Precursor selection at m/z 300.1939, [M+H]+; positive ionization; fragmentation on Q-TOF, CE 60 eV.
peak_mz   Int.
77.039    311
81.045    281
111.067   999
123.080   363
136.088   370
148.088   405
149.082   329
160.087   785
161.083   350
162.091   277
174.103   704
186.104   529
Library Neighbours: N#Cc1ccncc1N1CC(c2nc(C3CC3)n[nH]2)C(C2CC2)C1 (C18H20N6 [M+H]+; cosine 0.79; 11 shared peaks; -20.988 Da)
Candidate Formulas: C12H22FN7O (-1.2 ppm), C17H24F3N (+1.8 ppm), C15H21N7 (+2.6 ppm), C10H27FN5O2P (-6.7 ppm), C14H25N3O4 (+7.1 ppm); 15 CHNOPSFCl formulas within 10 ppm
Formula: C15H21N7
Smiles: Cn1ncnc1N1CC(c2nc(C3CC3)n[nH]2)C(C2CC2)C1
